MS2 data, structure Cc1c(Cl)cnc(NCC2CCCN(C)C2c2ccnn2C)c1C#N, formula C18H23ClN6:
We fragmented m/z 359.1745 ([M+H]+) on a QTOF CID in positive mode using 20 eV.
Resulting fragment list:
110.0975: 19 C7H12N+
135.0927: 4
149.1084: 10
161.1084: 5
180.0336: 9 C8H7ClN3+
180.1504: 100 C10H18N3+
192.1507: 44
277.1226: 2 C14H18ClN4+
328.1336: 57 C17H19ClN5+
359.1753: 50 C18H24ClN6+
